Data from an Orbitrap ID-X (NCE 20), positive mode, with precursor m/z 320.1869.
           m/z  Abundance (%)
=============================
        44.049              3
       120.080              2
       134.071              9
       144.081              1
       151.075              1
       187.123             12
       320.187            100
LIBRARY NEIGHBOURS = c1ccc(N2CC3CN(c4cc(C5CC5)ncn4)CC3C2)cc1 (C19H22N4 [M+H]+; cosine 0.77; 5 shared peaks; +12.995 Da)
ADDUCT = [M+H]+
FORMULA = C19H21N5
SMILES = Cc1cc(N2CCN(c3nccc4ccccc34)CC2)nc(C)n1
NAME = 1-[4-(2,6-Dimethylpyrimidin-4-yl)piperazin-1-yl]isoquinoline
